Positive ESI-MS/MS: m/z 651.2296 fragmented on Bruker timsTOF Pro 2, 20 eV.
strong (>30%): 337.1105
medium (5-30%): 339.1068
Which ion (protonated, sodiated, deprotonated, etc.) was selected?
[2M+Na]+
Computed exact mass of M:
314.1197
Give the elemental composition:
C15H20ClFN2O2
